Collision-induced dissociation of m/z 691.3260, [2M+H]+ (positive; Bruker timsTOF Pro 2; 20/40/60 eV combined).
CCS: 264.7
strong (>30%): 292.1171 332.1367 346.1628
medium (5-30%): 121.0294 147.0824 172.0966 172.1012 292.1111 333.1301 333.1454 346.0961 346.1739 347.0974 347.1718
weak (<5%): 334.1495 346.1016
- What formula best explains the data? C19H23NO5
- Which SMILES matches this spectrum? O=C(c1ccccc1OCC1CC1)N1CC2COCCC2(C(=O)O)C1
